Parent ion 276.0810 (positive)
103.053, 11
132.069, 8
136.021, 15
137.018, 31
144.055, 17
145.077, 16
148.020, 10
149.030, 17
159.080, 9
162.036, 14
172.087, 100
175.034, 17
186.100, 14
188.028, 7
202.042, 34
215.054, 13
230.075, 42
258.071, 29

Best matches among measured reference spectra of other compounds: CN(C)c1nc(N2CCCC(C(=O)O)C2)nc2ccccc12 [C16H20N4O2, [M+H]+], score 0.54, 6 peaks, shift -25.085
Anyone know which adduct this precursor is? [M+H]+
Which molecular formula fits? C13H13N3O2S
State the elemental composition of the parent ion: C13H14N3O2S+
Determine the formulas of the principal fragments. 258.071 C13H12N3OS+, 230.075 C12H12N3S+, 136.021 C7H6NS+
Resolved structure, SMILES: Cc1sc(C=Cc2cc3n(n2)CCC3)nc1C(=O)O
Which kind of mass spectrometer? Bruker timsTOF Pro 2
CE: 40 eV
CCS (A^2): 155.8
